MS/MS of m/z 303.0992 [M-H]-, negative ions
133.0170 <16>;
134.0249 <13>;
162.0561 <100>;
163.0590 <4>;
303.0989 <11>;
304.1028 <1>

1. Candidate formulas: C15H16N2O5 (+1.8 ppm), C8H13F5N6O (-2.1 ppm), C18H15F3O (-3.4 ppm), C10H17ClF4N4 (-4.3 ppm); 49 CHNOPSFCl formulas within 10 ppm
2. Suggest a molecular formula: C15H16N2O5
3. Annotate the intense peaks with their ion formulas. 162.0561 C9H8NO2-, 134.0249 C7H4NO2-, 133.0170 C7H3NO2-
4. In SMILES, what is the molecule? OC(=O)CN1CCC(Oc2ccc(C#N)cc2OCC)C1=O
5. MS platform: Bruker timsTOF Pro 2
6. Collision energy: 20 eV
7. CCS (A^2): 174.2
